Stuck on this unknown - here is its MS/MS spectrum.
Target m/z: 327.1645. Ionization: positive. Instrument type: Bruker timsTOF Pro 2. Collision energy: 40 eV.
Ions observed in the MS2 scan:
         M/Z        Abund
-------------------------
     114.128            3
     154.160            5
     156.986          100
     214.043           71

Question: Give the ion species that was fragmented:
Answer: [M+H]+
Question: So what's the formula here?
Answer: C17H24ClFN2O
Question: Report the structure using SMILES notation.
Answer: CC1CC(C)CN(CC(C)NC(=O)c2ccc(Cl)cc2F)C1
